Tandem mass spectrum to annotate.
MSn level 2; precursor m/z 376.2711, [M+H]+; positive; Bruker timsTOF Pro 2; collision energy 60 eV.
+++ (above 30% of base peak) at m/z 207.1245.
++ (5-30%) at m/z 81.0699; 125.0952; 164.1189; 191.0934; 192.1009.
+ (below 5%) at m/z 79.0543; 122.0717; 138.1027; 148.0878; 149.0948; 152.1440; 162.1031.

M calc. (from [M+H]+): 376.2711 - 1.0073 = 375.2638 Da
With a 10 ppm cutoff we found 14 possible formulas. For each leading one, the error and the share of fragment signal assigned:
C20H33N5O2 +1.1 ppm, 100%
C20H41NOS2 +2.3 ppm, 82%
C15H34ClN9 +3.3 ppm, 84%
C18H32F3N5 +7.6 ppm, 97%
Best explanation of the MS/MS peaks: C20H33N5O2 (+1.1 ppm, RDBE 7).
Fragment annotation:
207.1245 C10H15N4O+, loss of C10H19NO
192.1009 C11H14NO2+, loss of C9H20N4
191.0934 C9H11N4O+, loss of C11H23NO
164.1189 C9H14N3+, loss of C11H20N2O2
138.1027 C7H12N3+, loss of C13H22N2O2
125.0952 C8H13O+, loss of C12H21N5O
81.0699 C6H9+, loss of C14H25N5O2
Observed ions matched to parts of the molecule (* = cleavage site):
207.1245 *C(=O)NC1CCc2nnc(C(C)C)n2C1
164.1189 *C1CCc2nnc(C(C)C)n2C1
125.0952 *C(C)(C)OC1(*)CCCC1
81.0699 *CC1(*)CCCC1
Conclusion: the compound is CC(C)c1nnc2n1CC(NC(=O)N1CC(C)(C)OC3(CCCC3)C1)CC2, formula C20H33N5O2.
